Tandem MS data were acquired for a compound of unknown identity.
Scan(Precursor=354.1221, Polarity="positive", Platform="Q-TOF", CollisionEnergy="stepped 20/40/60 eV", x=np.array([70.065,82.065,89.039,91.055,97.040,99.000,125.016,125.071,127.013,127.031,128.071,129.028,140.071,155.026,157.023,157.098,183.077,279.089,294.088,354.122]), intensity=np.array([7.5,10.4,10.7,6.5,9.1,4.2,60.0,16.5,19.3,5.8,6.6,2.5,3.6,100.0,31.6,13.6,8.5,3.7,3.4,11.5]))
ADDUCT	[M+H]+
FORMULA	C16H20ClN3O4
RDBE	8
GROUPS	lactam, methoxy, urea, benzene ring, piperidine, aryl chloride
SMILES	COc1ccc(Cl)cc1CNC(=O)N1CCC2(CC1)NC(=O)CO2
NAME	N-[(5-chloro-2-methoxyphenyl)methyl]-3-oxo-1-oxa-4,8-diazaspiro[4.5]decane-8-carboxamide
